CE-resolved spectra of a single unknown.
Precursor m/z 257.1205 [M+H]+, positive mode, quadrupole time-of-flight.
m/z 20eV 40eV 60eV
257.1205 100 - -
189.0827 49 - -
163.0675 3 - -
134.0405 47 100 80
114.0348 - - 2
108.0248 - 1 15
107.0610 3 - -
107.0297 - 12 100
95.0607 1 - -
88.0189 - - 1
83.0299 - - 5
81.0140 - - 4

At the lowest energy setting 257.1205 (C14H14FN4+) is the base peak; at the highest, 107.0297 (C7H4F+) is.
Give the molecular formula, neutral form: C14H13FN4. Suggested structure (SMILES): N#Cc1ccc(CN2CC(n3cccn3)C2)c(F)c1. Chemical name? 3-fluoro-4-{[3-(1H-pyrazol-1-yl)azetidin-1-yl]methyl}benzonitrile.
